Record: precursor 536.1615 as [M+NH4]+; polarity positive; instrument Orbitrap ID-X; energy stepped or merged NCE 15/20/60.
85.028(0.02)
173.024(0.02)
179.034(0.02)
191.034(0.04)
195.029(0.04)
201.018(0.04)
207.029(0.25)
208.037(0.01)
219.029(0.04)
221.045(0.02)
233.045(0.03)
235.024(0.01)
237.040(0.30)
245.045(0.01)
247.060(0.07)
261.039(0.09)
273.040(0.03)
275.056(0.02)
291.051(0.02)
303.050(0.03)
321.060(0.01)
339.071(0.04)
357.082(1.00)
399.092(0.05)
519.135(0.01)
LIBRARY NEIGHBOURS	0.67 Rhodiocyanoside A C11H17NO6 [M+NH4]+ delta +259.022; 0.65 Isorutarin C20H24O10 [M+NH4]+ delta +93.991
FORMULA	C21H26O15
CLASS	Phenylpropanoids and polyketides > Coumarins and derivatives > Coumarin glycosides
GROUPS	phenol, alcohol, glycoside, benzene ring
SMILES	O=c1ccc2c(O)c(C3OC(CO)C(O)C(O)C3O)c(O)c(OC3OC(CO)C(O)C(O)C3O)c2o1
